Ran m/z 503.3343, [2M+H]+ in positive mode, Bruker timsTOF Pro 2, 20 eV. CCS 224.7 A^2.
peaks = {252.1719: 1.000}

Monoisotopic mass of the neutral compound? 251.1634
Elemental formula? C13H21N3O2
Formula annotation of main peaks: 252.1719 C13H22N3O2+
